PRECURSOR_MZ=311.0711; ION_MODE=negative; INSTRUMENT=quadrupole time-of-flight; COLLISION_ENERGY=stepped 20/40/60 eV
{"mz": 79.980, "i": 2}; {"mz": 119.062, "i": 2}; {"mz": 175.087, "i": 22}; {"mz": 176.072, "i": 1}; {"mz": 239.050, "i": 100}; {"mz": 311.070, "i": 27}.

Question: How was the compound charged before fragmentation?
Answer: [M-H]-
Question: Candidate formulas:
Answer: C8H15Cl2FN8 (+1.0 ppm), C13H16N2O5S (+1.2 ppm), C12H21ClO5S (-4.6 ppm), C11H10F6N4 (-8.3 ppm), C10H18Cl2N4O3 (+8.9 ppm); 70 CHNOPSFCl formulas within 10 ppm
Question: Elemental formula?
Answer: C13H16N2O5S
Question: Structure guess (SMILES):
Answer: S(=O)(=O)(NCCC(=O)O)c1ccc2c(c1)CCCC(=O)N2
